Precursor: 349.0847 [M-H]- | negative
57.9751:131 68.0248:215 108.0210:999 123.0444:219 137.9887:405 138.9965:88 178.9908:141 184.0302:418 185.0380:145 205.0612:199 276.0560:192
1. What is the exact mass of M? 350.0936
2. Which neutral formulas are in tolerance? C14H15ClF4N4 (-0.5 ppm), C12H19F5N2S2 (+2.8 ppm), C16H18N2O5S (-4.8 ppm); 58 CHNOPSFCl formulas within 5 ppm
3. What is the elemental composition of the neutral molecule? C16H18N2O5S
4. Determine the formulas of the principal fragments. 276.0560 C13H12N2O3S-, 185.0380 C7H9N2O2S-, 178.9908 C7H3N2O2S-, 138.9965 C5H3N2OS-, 137.9887 C5H2N2OS-, 123.0444 C7H7O2-, 108.0210 C6H4O2-
5. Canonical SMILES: O(CC)C(=O)Cc1csc(NC(=O)COc2ccc(OC)cc2)n1
6. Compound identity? ethyl (2-{[(4-methoxyphenoxy)acetyl]amino}-1,3-thiazol-4-yl)acetate
7. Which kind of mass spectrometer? Orbitrap ID-X
8. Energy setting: NCE 45%
